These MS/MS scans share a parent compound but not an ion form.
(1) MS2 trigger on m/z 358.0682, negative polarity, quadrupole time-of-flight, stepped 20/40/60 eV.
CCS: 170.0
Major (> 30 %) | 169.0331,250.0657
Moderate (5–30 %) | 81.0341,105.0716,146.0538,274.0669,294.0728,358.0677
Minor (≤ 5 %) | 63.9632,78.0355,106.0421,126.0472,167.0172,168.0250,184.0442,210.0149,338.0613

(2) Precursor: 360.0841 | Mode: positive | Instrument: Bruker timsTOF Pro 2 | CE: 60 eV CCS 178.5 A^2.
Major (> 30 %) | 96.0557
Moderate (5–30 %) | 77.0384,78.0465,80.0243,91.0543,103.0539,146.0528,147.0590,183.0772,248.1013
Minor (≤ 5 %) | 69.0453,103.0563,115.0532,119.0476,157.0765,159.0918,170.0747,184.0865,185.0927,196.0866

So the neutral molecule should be 359.0755 from 358.0682 as [M-H]-, 359.0768 from 360.0841 as [M+H]+.
FORMULA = C14H15F2N3O4S
FRAGMENTS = from the [M+H]+ precursor, 146.0528 C5H6F2N3+, 103.0539 C8H7+, 96.0557 C4H6N3+, 91.0543 C7H7+, 77.0384 C6H5+
SMILES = CCc1ccc(S(=O)(=O)Nc2ccn(CC(F)F)n2)cc1C(=O)O
